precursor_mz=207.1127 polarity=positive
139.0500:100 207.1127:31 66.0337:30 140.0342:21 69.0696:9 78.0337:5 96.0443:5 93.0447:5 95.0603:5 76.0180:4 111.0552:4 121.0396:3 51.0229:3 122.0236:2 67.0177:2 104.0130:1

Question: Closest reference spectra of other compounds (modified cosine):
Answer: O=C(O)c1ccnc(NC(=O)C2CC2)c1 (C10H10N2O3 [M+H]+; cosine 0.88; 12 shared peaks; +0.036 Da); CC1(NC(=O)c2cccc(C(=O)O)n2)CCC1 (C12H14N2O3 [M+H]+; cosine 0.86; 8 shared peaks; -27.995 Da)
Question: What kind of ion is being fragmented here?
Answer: [M+H]+
Question: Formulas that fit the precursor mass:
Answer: C11H14N2O2 (-0.5 ppm), C6H15ClN6 (+3.6 ppm)
Question: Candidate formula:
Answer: C11H14N2O2
Question: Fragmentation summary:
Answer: 139.0500 C6H7N2O2+; 96.0443 C5H6NO+; 93.0447 C5H5N2+; 78.0337 C5H4N+; 69.0696 C5H9+
Question: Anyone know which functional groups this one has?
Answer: carboxylic acid; pyridine
Question: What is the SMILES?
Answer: O=C(O)c1ccnc(NC2CCCC2)c1
Question: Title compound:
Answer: 2-(CYCLOPENTYLAMINO)ISONICOTINIC ACID
Question: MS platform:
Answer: Orbitrap ID-X, MSn scans merged into one pseudo-MS2
Question: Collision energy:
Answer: merged NCE 20/30/40/60
